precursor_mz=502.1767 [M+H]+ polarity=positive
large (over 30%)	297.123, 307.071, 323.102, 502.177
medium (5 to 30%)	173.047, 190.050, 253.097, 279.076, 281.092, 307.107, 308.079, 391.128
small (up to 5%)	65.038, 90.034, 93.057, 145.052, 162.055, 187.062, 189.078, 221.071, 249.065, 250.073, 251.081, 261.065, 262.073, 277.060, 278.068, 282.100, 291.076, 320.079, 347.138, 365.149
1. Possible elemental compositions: C28H24FN3O5 (-1.1 ppm), C15H28F5N5O6S (+2.7 ppm), C19H33Cl2F4NO5 (+4.5 ppm), C16H21F6N9O3 (+4.5 ppm), C30H26F2NO2P (+5.0 ppm); 187 CHNOPSFCl formulas within 5 ppm
2. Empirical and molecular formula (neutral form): C28H24FN3O5
3. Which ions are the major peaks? 391.128 C22H19N2O5+; 323.102 C18H15N2O4+; 307.107 C18H15N2O3+; 307.071 C17H11N2O4+; 297.123 C17H17N2O3+; 281.092 C16H13N2O3+; 279.076 C16H11N2O3+; 173.047 C10H7NO2+
4. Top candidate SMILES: C1CC1(C(=O)Nc1ccc(F)cc1)C(=O)Nc1ccc(Oc2ccnc3cc(OC)c(OC)cc23)cc1
5. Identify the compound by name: Cabozantinib
6. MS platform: Orbitrap ID-X, MSn scans merged into one pseudo-MS2
7. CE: stepped or merged NCE 20/40/45/60
